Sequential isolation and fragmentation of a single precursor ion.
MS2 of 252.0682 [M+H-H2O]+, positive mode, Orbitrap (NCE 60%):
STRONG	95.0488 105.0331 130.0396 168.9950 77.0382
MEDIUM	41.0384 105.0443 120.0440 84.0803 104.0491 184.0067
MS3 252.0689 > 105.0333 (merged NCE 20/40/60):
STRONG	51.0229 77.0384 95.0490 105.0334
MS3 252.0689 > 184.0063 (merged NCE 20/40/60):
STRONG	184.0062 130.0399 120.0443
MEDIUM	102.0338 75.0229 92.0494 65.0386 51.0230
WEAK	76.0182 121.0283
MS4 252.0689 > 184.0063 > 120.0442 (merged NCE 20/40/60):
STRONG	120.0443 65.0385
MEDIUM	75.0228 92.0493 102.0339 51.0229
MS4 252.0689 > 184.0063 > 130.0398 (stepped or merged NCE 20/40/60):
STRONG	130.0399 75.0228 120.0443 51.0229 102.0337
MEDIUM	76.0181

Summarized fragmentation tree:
C12H14NO3S+ -(C5H9NO2S)-> C7H5O+
C12H14NO3S+ -(C5H8)-> C7H6NO3S+
- Elemental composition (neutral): C12H15NO4S
- Proposed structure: O=C(O)c1ccccc1S(=O)(=O)N1CCCCC1
- What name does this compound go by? 2-(piperidin-1-ylsulfonyl)benzoic acid
